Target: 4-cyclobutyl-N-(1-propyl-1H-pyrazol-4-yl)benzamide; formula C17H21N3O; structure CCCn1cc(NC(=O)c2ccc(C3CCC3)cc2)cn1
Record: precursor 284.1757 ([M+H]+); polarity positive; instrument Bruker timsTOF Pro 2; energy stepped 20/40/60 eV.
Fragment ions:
INTENSE [above 30% of base peak]:
103.055 [C8H7+], 131.050 [C9H7O+], 284.176 [C17H22N3O+]
MODERATE [5-30%]:
77.039 [C6H5+], 159.081 [C11H11O+], 214.098 [C12H12N3O+], 242.129 [C14H16N3O+], 256.145 [C15H18N3O+]
Ion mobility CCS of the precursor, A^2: 180.7
